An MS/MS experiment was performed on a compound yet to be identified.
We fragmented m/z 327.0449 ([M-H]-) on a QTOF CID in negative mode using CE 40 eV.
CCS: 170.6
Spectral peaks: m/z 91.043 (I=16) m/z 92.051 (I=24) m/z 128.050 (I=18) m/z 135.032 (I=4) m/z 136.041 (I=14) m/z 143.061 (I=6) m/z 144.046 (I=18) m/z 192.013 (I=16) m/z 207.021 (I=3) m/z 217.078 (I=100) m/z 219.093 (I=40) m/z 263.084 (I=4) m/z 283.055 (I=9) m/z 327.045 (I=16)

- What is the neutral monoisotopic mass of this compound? 328.0518
- Proposed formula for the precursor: C16H11N2O4S-
- Give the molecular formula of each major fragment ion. 283.055 C15H11N2O2S-; 192.013 C9H6NO2S-; 136.041 C7H6NO2-; 135.032 C7H5NO2-; 128.050 C9H6N-; 92.051 C6H6N-; 91.043 C6H5N-
- Which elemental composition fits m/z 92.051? C6H6N-
- What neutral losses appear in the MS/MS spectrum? CO2 (carbon dioxide) to 283.055
- Molecular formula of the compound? C16H12N2O4S
- RDBE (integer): 12
- Present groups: carboxylic acid, aniline nitrogen, sulfonamide, benzene ring, pyridine
- Output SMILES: O=C(O)c1cccc(NS(=O)(=O)c2cccc3ncccc23)c1
